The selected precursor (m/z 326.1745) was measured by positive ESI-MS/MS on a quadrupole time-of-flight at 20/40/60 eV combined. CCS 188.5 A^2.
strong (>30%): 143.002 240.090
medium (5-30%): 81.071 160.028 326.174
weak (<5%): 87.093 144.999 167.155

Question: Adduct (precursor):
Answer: [M+H]+
Question: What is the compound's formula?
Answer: C15H24ClN5O
Question: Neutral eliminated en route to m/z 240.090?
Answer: C4H10N2
Question: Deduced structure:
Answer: Cn1cc(Cl)c(C(=O)NC2CCC(N3CCNCC3)CC2)n1
